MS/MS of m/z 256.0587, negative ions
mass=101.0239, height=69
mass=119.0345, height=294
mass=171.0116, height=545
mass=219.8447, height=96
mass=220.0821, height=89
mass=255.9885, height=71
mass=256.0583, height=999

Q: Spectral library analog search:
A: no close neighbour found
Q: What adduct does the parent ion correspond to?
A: [M+Cl]-
Q: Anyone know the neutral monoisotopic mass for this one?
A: 221.0899
Q: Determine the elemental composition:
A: C8H15NO6
Q: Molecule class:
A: Organic oxygen compounds > Organooxygen compounds > Carbohydrates and carbohydrate conjugates
Q: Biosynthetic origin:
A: Carbohydrates / Aminosugars and aminoglycosides / Aminosugars
Q: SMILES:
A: CC(=O)NC1C(O)OC(CO)C(O)C1O
Q: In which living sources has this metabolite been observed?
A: Homo sapiens, Escherichia coli, Caenorhabditis elegans
Q: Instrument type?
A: Orbitrap ID-X
Q: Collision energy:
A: 15% (normalized)
